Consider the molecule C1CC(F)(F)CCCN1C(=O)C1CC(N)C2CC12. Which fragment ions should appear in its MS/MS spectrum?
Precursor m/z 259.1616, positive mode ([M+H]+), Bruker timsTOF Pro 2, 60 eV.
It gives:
mz	Rel. Int.	ion
77.039	100	C6H5+
79.055	99	C6H7+
99.061	31	C6H8F+
100.056	7	C5H7FN+
85.045	7	C5H6F+
80.050	7	C5H6N+
97.045	6	C6H6F+
94.066	6
142.066	5	C7H9FNO+
114.072	5	C6H9FN+
100.020	4	C4H3FNO+
81.070	4	C6H9+
113.040	4
73.045	4	C4H6F+
76.019	4
122.060	2	C7H8NO+
